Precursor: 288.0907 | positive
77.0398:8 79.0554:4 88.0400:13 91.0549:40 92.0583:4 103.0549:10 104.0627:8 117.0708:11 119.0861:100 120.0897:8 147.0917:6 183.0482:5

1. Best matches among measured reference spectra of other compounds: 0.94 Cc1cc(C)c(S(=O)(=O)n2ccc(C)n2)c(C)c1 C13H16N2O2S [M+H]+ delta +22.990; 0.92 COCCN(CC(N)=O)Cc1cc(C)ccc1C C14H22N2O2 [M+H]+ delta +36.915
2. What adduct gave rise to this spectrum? [M+H]+
3. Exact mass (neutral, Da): 287.0827
4. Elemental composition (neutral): C12H17NO5S
5. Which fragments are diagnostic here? 77.0398 = phenyl
6. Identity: (2R)-2-hydroxy-3-(2,4,6-trimethylbenzenesulfonamido)propanoic acid
7. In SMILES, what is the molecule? c1(C)cc(C)cc(C)c1S(=O)(=O)NCC(O)C(=O)O
8. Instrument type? Bruker timsTOF Pro 2
9. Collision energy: stepped 20/40/60 eV
10. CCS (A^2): 163.8
